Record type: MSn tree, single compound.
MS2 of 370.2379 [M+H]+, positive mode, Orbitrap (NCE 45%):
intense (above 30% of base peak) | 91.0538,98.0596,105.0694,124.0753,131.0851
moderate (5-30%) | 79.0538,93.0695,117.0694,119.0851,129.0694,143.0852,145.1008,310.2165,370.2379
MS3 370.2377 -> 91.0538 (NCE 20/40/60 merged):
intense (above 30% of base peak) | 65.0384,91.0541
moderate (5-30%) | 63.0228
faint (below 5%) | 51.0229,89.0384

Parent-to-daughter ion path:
C23H32NO3+ -(C16H25NO3)-> C7H7+
- Assigned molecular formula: C23H31NO3
- Compound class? Lipids and lipid-like molecules > Steroids and steroid derivatives > Steroid esters
- Any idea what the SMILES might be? C1CC2C3CCC(=NO)C=C3CCC2C2CCC(C#C)(OC(C)=O)C12CC
- Exam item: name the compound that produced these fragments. Norgestimate
